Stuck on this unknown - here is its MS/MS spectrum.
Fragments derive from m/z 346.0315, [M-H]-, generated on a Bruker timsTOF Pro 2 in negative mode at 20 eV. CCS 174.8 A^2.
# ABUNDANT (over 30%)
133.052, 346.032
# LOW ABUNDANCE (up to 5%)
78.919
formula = C14H14BrN5O
smiles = c1cc(OC)c(CNc2ccc3nnc(C)n3n2)cc1Br
